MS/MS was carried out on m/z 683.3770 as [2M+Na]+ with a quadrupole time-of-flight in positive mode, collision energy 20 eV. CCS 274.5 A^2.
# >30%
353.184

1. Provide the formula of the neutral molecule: C19H26N2O3
2. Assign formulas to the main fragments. 353.184 C19H26N2NaO3+
